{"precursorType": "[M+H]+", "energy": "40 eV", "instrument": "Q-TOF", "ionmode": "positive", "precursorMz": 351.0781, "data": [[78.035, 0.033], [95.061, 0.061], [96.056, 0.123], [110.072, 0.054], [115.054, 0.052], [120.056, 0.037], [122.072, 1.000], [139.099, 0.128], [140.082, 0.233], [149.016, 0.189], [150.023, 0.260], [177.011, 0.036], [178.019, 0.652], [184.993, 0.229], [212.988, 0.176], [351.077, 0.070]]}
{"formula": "C16H16Cl2N4O", "smiles": "O=C(NC1CCc2ncnn2C1)C1CC1c1cc(Cl)cc(Cl)c1"}
